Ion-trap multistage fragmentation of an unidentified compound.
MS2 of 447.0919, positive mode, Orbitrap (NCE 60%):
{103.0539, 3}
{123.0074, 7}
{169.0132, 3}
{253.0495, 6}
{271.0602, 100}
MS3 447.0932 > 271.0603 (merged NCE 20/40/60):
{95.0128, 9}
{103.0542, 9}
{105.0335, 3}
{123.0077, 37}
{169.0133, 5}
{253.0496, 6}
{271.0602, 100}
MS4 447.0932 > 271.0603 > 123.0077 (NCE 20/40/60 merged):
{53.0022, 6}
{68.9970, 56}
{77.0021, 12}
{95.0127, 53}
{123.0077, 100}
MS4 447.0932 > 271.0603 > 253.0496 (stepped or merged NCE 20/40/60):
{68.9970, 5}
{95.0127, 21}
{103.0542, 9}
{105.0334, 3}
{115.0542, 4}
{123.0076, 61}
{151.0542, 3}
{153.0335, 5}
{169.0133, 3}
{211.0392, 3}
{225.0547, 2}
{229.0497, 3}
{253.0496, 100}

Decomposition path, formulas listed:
C21H19O11+ -(C6H8O6)-> C15H11O5+ -(C9H8O2)-> C6H3O3+
C21H19O11+ -(C6H8O6)-> C15H11O5+ -(H2O)-> C15H9O4+
1. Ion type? [M+H]+
2. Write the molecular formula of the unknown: C21H18O11
3. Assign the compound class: Flavonoids / Flavonoid glycosides
4. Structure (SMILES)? O=C(O)C1OC(Oc2cc3oc(-c4ccccc4)cc(=O)c3c(O)c2O)C(O)C(O)C1O
5. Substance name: Baicalin
6. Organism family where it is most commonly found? Lamiaceae
